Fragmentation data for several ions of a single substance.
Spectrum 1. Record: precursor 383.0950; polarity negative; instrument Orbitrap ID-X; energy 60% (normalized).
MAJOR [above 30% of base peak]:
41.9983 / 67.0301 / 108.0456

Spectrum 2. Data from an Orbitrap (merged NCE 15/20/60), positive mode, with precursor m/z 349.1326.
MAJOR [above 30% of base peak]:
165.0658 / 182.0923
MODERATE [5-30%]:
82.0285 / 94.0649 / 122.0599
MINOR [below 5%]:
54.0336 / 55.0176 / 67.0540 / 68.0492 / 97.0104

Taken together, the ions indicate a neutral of 348.1256 from 383.0950 as [M+Cl]-, 348.1253 from 349.1326 as [M+H]+.
formula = C16H20N4O3S
fragments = from the [M+H]+ precursor, 182.0923 C8H12N3O2+, 165.0658 C8H9N2O2+, 82.0285 C4H4NO+
smiles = CC(Cc1ccsc1)NC(=O)NCc1cn(C2CC2)c(=O)[nH]c1=O
